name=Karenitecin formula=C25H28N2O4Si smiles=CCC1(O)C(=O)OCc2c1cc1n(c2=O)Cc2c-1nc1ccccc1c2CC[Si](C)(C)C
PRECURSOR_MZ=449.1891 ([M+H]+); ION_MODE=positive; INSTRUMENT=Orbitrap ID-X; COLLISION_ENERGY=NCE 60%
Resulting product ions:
[91.057]=100
[73.047]=51 C3H9Si+
[233.108]=31 C16H13N2+
[109.065]=30
[318.137]=18 C20H18N2O2+
[405.201]=14 C24H29N2O2Si+
[247.124]=11 C17H15N2+
[320.172]=11
[195.092]=10
[261.103]=9 C17H13N2O+
[74.060]=7
[241.116]=6
[389.170]=5 C23H25N2O2Si+
[61.010]=5
[128.107]=5
[79.021]=5
[319.164]=4
[62.990]=4
[303.115]=4
